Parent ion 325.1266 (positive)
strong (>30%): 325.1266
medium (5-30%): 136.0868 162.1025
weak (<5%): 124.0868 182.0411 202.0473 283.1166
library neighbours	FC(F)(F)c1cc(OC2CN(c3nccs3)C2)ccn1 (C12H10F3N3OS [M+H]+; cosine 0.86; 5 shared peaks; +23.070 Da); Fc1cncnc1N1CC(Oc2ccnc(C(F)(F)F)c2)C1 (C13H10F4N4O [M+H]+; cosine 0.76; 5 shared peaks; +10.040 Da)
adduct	[M+H]+
candidate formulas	C15H15F3N4O (-1.5 ppm), C11H22FN4O2PS (+2.5 ppm), C14H19F3O5 (+2.7 ppm), C12H25ClN4S2 (-4.9 ppm); 29 CHNOPSFCl formulas within 5 ppm
formula	C15H15F3N4O
rdbe	9
smiles	CCc1cnc(N2CC(Oc3ccnc(C(F)(F)F)c3)C2)nc1
instrument	Orbitrap ID-X
collision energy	20% (normalized)
